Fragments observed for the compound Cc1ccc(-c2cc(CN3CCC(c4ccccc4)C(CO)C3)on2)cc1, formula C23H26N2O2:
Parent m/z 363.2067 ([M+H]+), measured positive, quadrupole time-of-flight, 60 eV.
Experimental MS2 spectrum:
strong (>30%): 91.0554 [C7H7+] 115.0549 [C9H7+] 118.0659 [C8H8N+] 128.0629 [C10H8+] 144.0820 [C10H10N+]
medium (5-30%): 117.0710 [C9H9+] 143.0863 [C11H11+] 172.0760 [C11H10NO+]
Ion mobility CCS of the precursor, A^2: 198.2
